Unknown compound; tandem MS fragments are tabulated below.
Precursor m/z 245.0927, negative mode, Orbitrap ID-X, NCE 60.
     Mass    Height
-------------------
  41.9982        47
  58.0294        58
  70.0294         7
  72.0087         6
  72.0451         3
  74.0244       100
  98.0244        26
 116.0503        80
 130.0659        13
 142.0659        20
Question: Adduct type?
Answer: [M-H]-
Question: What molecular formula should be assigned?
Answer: C13H14N2O3
Question: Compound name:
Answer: N-Acetyl-DL-tryptophan
Question: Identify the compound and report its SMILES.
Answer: c1[nH]c2ccccc2c1CC(NC(C)=O)C(=O)O
